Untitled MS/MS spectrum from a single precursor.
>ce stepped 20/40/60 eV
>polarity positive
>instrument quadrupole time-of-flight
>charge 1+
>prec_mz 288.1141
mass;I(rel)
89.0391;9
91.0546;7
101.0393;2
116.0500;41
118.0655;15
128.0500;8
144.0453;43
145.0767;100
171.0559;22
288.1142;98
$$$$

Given [M+H]+, one obtains M = 288.1141 - 1.0073 = 287.1068 Da.
Formula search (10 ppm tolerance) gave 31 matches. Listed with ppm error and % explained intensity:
C15H14FN3O2 -0.6 ppm, 100%
C18H13N3O +3.3 ppm, 100%
C15H17N3OS -8.4 ppm, 100%
Rather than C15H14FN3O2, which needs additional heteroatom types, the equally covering C18H13N3O is selected (+3.3 ppm, RDBE 14).
Explained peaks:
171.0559 C10H7N2O+, loss of C8H7N
145.0767 C9H9N2+, loss of C9H5NO
144.0453 C9H6NO+, loss of C9H8N2
128.0500 C9H6N+, loss of C9H8N2O
118.0655 C8H8N+, loss of C10H6N2O
116.0500 C8H6N+, loss of C10H8N2O
Match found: C18H13N3O / O=C(Nc1cnc2ccccc2c1)c1cccc2cc[nH]c12
